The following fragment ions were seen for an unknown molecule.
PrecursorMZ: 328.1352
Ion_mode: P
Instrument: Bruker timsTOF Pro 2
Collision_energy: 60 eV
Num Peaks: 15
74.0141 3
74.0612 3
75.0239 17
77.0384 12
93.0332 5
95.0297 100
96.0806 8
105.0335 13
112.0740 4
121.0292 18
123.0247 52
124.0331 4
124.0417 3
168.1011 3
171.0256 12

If [M+H]+ is correct, the neutral compound is 328.1352 - 1.0073 = 327.1279 Da.
47 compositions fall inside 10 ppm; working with C16H19F2NO4 (-0.9 ppm; RDBE 7).
Working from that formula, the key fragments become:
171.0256 C8H5F2O2+, loss of C8H15NO2
112.0740 C6H10NO+, loss of C10H10F2O3
105.0335 C7H5O+, loss of C9H15F2NO3; benzoyl
96.0806 C6H10N+, loss of C10H10F2O4
95.0297 C6H4F+, loss of C10H16FNO4
93.0332 C6H5O+, loss of C10H15F2NO3
77.0384 C6H5+, loss of C10H15F2NO4; phenyl
Structural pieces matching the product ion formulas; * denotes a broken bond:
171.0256 *C(=O)c1ccccc1OC(F)F
105.0335 *C(=O)c1ccccc1*
93.0332 *Oc1ccccc1*
77.0384 *c1ccccc1*
Spectrum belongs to 4-[2-(difluoromethoxy)benzoyl]-1,9-dioxa-4-azaspiro[5.5]undecane (C16H19F2NO4); structure given as O=C(c1ccccc1OC(F)F)N1CCOC2(CCOCC2)C1.
